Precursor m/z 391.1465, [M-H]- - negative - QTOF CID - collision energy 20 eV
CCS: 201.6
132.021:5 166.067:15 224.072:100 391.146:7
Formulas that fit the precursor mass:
C23H21FN2O3 (+0.4 ppm), C19H20N8S (+1.6 ppm), C18H24F4N2OS (-2.0 ppm), C15H32Cl2FN2O2P (-6.3 ppm), C15H28F3O6P (-9.6 ppm); 133 CHNOPSFCl formulas within 10 ppm
What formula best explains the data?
C23H21FN2O3
Q: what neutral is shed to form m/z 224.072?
C9H10FNO
In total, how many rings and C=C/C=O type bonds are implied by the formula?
14
Which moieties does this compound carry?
amide; benzene ring; pyridine; aryl fluoride
Deduced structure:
c1ncccc1COc1cccc(CC(=O)N2CC(C)Oc3cc(F)ccc32)c1
